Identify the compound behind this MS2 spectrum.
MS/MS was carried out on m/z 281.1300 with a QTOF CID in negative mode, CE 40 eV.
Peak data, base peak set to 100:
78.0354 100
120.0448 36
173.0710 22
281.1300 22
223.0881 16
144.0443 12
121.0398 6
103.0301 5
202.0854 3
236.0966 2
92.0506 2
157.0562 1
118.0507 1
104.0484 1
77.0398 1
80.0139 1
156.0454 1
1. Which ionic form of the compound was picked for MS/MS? [M-H]-
2. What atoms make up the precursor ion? C17H17N2O2-
3. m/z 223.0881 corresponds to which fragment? C14H11N2O-
4. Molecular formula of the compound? C17H18N2O2
5. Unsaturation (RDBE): 10
6. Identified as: N-(4-phenyloxan-4-yl)pyridine-3-carboxamide
7. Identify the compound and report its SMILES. O=C(NC1(c2ccccc2)CCOCC1)c1cccnc1
